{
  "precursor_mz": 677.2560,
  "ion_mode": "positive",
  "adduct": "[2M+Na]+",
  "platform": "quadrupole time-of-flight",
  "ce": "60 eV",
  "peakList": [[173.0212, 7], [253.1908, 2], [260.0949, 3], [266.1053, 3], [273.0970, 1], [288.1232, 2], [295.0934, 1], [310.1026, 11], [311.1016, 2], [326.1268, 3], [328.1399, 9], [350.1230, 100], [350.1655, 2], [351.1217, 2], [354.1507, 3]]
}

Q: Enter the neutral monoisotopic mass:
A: 327.1331
Q: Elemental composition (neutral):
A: C16H17N5O3
Q: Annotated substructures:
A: methoxy, nitrile, benzene ring, pyrimidine
Q: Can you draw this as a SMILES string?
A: CCCc1nc2c3cc(OC)c(OC)cc3n(CC#N)c(=O)n2n1
